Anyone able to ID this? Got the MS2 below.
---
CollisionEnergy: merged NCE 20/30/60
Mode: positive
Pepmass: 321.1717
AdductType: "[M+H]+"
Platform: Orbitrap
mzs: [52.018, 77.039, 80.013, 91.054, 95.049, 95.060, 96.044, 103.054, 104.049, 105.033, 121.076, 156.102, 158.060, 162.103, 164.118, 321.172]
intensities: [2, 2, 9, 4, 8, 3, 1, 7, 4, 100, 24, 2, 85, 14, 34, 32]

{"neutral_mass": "320.1637", "fragments": "164.118 C9H14N3+; 158.060 C10H8NO+; 121.076 C7H9N2+", "formula": "C19H20N4O", "smiles": "c1ccc(-c2oncc2CN2CCN(c3ccccn3)CC2)cc1", "name": "1-[(5-PHENYL-1,2-OXAZOL-4-YL)METHYL]-4-(PYRIDIN-2-YL)PIPERAZINE"}
